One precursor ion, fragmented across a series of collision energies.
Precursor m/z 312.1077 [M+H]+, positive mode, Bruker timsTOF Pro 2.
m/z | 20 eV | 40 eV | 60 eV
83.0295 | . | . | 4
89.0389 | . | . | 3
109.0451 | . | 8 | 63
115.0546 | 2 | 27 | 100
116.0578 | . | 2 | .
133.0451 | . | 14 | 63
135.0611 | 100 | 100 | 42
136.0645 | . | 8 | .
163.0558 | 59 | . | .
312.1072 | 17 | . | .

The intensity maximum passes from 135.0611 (C9H8F+) at low energy to 115.0546 (C9H7+) at high energy.
1. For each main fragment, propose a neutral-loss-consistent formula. 163.0558 C10H8FO+, 135.0611 C9H8F+, 133.0451 C9H6F+, 115.0546 C9H7+, 109.0451 C7H6F+
2. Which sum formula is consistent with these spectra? C15H18FNO3S
3. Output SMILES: CC1C(NC(=O)C2(c3ccccc3F)CC2)CCS1(=O)=O
